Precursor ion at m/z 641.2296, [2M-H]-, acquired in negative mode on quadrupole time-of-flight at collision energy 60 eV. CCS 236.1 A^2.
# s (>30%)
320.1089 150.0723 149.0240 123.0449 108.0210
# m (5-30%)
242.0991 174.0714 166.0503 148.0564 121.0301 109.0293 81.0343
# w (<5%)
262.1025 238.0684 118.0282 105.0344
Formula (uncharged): C17H17F2NO3
Structure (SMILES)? N(CC(C)c1ccc(F)cc1F)C(=O)COc1ccccc1O
